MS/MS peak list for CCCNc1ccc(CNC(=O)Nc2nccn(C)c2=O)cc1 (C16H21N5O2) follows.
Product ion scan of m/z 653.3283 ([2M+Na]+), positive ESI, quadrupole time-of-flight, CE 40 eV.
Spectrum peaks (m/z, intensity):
m/z 148.0485 y 18 ion C5H7N3NaO+
m/z 148.1127 y 7 ion C10H14N+
m/z 170.0960 y 4
m/z 174.0294 y 24
m/z 187.1219 y 24
m/z 191.0544 y 11 ion C6H8N4NaO2+
m/z 338.1594 y 100 ion C16H21N5NaO2+
